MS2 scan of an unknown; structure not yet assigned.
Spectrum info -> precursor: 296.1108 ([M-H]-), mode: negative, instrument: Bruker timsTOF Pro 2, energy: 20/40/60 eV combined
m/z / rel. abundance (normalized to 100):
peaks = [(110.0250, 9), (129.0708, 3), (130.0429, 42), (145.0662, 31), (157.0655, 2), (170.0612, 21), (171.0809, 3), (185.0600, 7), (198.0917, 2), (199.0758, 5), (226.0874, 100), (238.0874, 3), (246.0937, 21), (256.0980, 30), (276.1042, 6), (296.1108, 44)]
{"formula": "C15H17F2NO3", "groups": "amide, alcohol, benzene ring, furan", "name": "N-(1,1-difluoro-4-hydroxybutan-2-yl)-5-ethyl-1-benzofuran-3-carboxamide", "smiles": "CCc1ccc2occ(C(=O)NC(CCO)C(F)F)c2c1"}
